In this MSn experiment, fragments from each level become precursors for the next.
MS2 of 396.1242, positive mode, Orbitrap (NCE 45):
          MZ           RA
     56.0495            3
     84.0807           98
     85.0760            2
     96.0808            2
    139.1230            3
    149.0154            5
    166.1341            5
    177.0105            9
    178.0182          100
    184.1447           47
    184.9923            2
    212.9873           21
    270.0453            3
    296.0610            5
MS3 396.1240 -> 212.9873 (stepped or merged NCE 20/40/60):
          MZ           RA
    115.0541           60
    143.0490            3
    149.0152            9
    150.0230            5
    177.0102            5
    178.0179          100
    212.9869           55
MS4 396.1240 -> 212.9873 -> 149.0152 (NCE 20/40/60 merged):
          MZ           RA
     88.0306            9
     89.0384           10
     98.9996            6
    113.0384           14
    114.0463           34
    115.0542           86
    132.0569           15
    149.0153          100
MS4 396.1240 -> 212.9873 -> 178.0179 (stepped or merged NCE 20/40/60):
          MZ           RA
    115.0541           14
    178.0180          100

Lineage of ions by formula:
C19H24Cl2N3O2+ -(C9H17N3O)-> C10H7Cl2O+ -(CHClO)-> C9H6Cl+
C19H24Cl2N3O2+ -(C9H17N3O)-> C10H7Cl2O+ -(Cl)-> C10H7ClO+
ADDUCT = [M+H]+
FORMULA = C19H23Cl2N3O2
SMILES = O=C(C1CC1c1ccc(Cl)cc1Cl)N1CCCC(N2CCNCC2=O)C1
